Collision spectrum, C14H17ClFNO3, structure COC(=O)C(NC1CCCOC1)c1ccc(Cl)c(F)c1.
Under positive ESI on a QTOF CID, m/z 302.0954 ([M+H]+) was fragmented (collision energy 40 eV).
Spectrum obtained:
67.055;5,85.065;4,109.046;20,125.017;4,143.007;13,173.017;100
